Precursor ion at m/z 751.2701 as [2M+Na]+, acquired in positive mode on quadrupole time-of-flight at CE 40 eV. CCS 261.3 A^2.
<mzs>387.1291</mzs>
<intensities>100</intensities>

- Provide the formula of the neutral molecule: C19H19F3N2O2
